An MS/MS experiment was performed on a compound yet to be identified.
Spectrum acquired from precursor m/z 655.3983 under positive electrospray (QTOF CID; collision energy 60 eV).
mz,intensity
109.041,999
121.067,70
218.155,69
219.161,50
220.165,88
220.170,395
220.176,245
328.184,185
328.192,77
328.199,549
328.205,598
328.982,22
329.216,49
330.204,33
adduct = [2M+H]+
neutral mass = 327.1947
precursor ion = C38H51N6O4+
fragments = 220.170 C14H22NO+; 218.155 C14H20NO+; 109.041 C5H5N2O+
formula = C19H25N3O2
smiles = O=C(c1cc(C)n[nH]1)N1CCC(CCc2ccc(OC)cc2)CC1
